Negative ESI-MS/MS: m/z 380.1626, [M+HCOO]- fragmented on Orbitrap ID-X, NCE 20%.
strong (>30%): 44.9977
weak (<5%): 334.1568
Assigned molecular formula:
C17H22FN3O3
Resolved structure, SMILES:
COc1ccc(CCNC(=O)N2CCN(C3CC3)C(=O)C2)cc1F
